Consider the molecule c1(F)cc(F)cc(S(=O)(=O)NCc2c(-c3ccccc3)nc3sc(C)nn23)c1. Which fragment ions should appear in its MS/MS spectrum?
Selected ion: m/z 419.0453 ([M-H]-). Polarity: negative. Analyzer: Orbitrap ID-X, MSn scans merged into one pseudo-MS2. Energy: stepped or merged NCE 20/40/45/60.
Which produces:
419.046:49 214.045:22 203.993:9 176.983:28 175.975:8 141.046:3 133.012:33 129.016:3 113.021:100 112.013:14 93.015:87 92.007:9 73.008:45 72.000:7 57.975:65 56.980:12
